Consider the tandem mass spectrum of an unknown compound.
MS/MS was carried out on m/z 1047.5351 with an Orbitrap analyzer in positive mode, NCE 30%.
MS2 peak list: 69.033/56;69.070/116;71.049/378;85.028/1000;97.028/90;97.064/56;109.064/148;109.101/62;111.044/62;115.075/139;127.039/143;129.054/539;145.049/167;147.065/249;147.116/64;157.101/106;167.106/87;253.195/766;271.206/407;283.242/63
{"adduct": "[M+H-H2O]+", "formula": "C51H84O23", "class": "Lipids and lipid-like molecules / Steroids and steroid derivatives", "smiles": "CC(CCC1(O)OC2CC3C4CC=C5CC(OC6OC(CO)C(O)C(OC7OC(CO)C(O)C(O)C7O)C6OC6OC(C)C(O)C(O)C6O)CCC5(C)C4CCC3(C)C2C1C)COC1OC(CO)C(O)C(O)C1O", "name": "Protogracillin", "main_family": "Dioscoreaceae"}
